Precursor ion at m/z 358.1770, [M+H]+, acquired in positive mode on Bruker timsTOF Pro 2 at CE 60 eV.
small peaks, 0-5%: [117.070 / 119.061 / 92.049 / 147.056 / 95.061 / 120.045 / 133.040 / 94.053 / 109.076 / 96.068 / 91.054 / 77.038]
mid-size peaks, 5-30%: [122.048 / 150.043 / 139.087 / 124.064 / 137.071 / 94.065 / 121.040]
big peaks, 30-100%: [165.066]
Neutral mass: 357.1689
Formula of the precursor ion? C19H24N3O4+
Neutral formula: C19H23N3O4
Output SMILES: Cc1cc(=O)n(C)cc1NC(=O)NC(CCC(=O)O)Cc1ccccc1
